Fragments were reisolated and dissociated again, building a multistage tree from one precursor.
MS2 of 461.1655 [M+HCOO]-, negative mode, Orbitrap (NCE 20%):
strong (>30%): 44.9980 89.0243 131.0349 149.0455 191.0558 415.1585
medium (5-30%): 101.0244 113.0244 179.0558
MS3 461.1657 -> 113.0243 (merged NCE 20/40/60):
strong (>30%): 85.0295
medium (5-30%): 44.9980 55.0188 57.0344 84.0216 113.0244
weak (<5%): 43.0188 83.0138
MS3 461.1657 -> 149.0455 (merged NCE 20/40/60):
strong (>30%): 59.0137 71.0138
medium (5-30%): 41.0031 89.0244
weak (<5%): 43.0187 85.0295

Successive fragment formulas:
C20H29O12- -(C15H24O9)-> C5H5O3-
C20H29O12- -(C15H20O7)-> C5H9O5-
Formula	C19H28O10
Class	Organic oxygen compounds > Organooxygen compounds > Carbohydrates and carbohydrate conjugates
Smiles	OC1COC(OCC2OC(OCCc3ccccc3)C(O)C(O)C2O)C(O)C1O
Name	2-Phenylethyl beta-primeveroside
Reported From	Rhodiola sacra, Rhodiola chrysanthemifolia, Helichrysum arenarium and others
